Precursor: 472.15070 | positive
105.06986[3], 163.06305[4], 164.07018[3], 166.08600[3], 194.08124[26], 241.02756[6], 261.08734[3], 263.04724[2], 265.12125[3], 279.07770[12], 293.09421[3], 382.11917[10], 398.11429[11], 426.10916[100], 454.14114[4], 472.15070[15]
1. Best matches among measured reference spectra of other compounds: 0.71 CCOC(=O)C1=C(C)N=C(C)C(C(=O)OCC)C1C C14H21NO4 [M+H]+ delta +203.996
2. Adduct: [M+H]+
3. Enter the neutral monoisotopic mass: 471.1442
4. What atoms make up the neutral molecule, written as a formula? C23H22FN3O7
5. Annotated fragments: 426.10916 C21H17FN3O6+; 279.07770 C13H12FN2O4+; 194.08124 C10H12NO3+
6. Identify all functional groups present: ester; amide; methoxy; benzene ring; aryl fluoride
7. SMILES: CCOC(=O)c1nn(-c2ccc(F)cc2)c(=O)cc1OCC(=O)Nc1ccc(OC)cc1OC
8. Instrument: Orbitrap ID-X
9. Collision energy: NCE 20
